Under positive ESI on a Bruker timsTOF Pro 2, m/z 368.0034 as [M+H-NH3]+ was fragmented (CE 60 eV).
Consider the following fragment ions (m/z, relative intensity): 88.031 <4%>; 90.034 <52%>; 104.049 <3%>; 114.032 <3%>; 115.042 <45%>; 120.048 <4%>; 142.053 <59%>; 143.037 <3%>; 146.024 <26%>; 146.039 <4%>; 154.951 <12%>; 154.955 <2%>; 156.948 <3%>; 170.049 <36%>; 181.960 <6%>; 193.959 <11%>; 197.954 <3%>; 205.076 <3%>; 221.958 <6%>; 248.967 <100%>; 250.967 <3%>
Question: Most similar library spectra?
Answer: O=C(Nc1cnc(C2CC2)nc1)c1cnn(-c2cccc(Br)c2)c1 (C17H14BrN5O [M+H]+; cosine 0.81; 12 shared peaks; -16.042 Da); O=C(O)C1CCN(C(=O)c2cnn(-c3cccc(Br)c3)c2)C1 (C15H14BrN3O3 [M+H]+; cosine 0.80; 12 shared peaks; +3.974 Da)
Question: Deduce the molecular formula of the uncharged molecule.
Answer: C17H13BrN4O2
Question: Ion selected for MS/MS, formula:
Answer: C17H11BrN3O2+
Question: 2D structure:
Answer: NC(=O)c1ccccc1NC(=O)c1cnn(-c2cccc(Br)c2)c1
